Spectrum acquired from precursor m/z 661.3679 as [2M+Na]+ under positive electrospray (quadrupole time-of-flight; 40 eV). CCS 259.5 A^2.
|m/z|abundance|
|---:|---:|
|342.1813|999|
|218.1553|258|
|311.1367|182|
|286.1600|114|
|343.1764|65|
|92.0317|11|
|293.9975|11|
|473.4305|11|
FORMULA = C17H25N3O3
PRECURSOR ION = C34H50N6NaO6+
FRAGMENTS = 311.1367 C16H20N2NaO3+; 218.1553 C14H20NO+
SMILES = CNC(=O)NC(=O)CN1CCCC(Cc2ccccc2OC)C1
